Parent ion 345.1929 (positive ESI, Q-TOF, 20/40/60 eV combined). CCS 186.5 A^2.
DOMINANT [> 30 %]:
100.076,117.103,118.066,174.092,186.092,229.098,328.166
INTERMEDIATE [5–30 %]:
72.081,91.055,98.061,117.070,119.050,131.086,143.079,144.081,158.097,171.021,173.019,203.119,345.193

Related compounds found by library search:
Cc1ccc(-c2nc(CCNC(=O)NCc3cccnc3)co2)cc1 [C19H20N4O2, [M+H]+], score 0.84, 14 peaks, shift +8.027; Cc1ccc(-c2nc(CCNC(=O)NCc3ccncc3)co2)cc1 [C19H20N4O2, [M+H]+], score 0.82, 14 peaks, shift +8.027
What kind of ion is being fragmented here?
[M+H]+
Provide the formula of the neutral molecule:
C18H24N4O3
Annotate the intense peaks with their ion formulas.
328.166 C18H22N3O3+; 229.098 C13H13N2O2+; 203.119 C12H15N2O+; 186.092 C12H12NO+; 174.092 C11H12NO+; 118.066 C8H8N+; 117.103 C5H13N2O+; 100.076 C5H10NO+
Neutral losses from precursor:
H3N (ammonia) to 328.166
Can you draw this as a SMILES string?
Cc1ccc(-c2nc(CCNC(=O)NCC(C)(C)C(N)=O)co2)cc1
